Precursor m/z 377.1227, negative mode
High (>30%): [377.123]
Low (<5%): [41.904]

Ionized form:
[M-H]-
Identify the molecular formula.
C18H17F3N4O2
Instrument:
Orbitrap ID-X
Collision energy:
20% (normalized)
